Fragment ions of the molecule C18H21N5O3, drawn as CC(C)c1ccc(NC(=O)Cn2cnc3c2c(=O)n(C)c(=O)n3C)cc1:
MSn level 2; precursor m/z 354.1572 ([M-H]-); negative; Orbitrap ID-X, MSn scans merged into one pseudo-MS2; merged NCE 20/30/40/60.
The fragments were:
      Mass  INTENSITY      label
--------------------------------
   179.057        100  C7H7N4O2-
   164.034         45  C6H4N4O2-
    79.030         31
   122.036         29
   354.156         19 C18H20N5O3-
    79.017         14
   136.051         13
    94.041         13
    65.998         13
   135.007         10
   107.012         10
   135.031          8   C5H3N4O-
